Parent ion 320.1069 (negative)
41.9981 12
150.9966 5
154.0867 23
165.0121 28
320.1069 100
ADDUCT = [M-H]-
NEUTRAL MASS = 321.1147
CANDIDATE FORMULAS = C11H23F3NO2PS (+0.8 ppm), C15H19N3O3S (-1.7 ppm), C13H13F2N7O (-2.5 ppm), C15H16F5NO (-3.2 ppm); 27 CHNOPSFCl formulas within 5 ppm
FORMULA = C15H19N3O3S
SMILES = O=C(Cn1cnc2sccc2c1=O)NCC1(O)CCCCC1
INSTRUMENT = Orbitrap ID-X
COLLISION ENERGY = 20% (normalized)
